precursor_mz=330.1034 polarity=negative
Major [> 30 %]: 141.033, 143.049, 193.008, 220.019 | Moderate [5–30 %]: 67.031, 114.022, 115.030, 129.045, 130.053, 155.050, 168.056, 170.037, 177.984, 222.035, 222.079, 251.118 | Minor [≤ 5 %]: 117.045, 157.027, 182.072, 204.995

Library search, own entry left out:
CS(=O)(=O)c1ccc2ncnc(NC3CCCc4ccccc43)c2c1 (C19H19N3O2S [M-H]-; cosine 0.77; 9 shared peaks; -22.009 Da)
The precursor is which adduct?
[M-H]-
Calculate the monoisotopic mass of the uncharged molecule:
331.1103
Give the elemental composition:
C15H17N5O2S
Any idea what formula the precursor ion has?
C15H16N5O2S-
Compound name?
N-[(1-ethyl-1H-pyrazol-5-yl)methyl]-6-methanesulfonylquinazolin-4-amine
Q: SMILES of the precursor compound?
c1cc2ncnc(NCc3ccnn3CC)c2cc1S(C)(=O)=O
MS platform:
Bruker timsTOF Pro 2
Energy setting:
60 eV
CCS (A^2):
177.1
